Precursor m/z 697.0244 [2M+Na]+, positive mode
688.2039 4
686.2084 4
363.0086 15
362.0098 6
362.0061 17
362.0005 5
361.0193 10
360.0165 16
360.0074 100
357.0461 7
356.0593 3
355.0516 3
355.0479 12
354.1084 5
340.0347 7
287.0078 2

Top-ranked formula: C12H13ClFNO5S. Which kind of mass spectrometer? Bruker timsTOF Pro 2. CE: 20 eV. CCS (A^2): 236.5.
